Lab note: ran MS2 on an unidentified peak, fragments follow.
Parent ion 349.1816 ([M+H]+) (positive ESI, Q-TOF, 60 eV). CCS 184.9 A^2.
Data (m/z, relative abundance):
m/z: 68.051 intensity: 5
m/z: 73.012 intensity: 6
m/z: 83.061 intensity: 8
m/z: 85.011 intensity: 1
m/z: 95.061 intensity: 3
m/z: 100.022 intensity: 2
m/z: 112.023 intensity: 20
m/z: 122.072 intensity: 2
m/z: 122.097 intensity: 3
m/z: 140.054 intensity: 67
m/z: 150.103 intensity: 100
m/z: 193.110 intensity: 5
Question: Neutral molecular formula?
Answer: C16H24N6OS
Question: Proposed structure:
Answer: CCc1nc2n(n1)CCCC2NC(=O)NC(CC)c1ncc(C)s1
Question: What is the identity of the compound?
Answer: 3-{2-ethyl-5H,6H,7H,8H-[1,2,4]triazolo[1,5-a]pyridin-8-yl}-1-[1-(5-methyl-1,3-thiazol-2-yl)propyl]urea
